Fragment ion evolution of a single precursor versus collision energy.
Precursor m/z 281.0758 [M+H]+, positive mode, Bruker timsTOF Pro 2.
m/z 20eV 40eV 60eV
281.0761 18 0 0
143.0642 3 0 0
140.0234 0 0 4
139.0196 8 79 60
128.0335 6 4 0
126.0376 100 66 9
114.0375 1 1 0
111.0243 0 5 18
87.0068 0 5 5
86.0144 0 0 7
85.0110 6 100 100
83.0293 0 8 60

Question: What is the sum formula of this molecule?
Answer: C13H13FN2O2S
Question: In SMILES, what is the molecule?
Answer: Cc1nc(CNC(=O)c2ccc(O)cc2F)c(C)s1
